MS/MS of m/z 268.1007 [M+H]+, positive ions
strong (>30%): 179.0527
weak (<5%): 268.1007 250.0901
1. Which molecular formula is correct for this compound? C13H17NO3S
2. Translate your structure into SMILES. O=C(O)CCNC(=O)c1cc2c(s1)CCCCC2
3. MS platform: Orbitrap ID-X
4. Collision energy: NCE 20
